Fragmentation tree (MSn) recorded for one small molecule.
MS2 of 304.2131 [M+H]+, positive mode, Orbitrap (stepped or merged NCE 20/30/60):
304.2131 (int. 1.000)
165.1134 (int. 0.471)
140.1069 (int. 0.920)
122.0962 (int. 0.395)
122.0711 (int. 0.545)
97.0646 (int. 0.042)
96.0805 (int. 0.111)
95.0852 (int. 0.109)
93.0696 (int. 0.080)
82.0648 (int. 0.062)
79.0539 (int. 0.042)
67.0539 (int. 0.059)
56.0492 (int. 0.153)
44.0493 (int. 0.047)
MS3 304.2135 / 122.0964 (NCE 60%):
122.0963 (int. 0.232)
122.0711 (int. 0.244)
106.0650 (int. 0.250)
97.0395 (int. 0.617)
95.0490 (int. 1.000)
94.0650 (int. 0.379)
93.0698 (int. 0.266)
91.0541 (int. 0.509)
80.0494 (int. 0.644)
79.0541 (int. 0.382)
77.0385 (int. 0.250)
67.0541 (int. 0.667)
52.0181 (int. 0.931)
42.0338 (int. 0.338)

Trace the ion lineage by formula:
C16H26N5O+, minus C8H14N4O gives C8H12N+
Which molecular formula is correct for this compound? C16H25N5O. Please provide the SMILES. O=C(CCC1CCNCC1)N1CCN(c2cnccn2)CC1.
